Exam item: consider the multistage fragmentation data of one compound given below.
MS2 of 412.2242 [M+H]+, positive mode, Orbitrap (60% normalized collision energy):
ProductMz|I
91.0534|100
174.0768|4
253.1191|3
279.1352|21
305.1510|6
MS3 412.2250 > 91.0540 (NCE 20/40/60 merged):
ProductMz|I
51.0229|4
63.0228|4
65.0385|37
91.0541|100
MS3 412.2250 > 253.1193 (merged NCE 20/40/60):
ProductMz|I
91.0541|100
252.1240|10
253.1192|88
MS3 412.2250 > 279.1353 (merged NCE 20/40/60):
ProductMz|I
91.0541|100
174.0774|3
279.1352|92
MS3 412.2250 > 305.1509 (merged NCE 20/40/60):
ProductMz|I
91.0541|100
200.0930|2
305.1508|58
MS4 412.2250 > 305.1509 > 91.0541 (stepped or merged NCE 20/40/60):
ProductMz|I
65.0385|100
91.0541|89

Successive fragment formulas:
C24H26N7+ -(C17H19N7)-> C7H7+
C24H26N7+ -(C11H13N)-> C13H13N6+
C24H26N7+ -(C9H11N)-> C15H15N6+
C24H26N7+ -(C7H9N)-> C17H17N6+ -(C10H10N6)-> C7H7+
- Write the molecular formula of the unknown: C24H25N7
- In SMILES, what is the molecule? c1cnc2nc(N3CCN(Cc4ccccc4)CC3)nc(NCc3ccccc3)c2n1
